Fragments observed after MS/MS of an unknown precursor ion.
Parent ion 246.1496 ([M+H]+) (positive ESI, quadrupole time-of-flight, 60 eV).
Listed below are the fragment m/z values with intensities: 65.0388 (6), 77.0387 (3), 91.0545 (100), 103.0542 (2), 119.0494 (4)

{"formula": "C15H19NO2", "smiles": "O=C(NC1CCCCC1)C1Cc2ccccc2O1"}
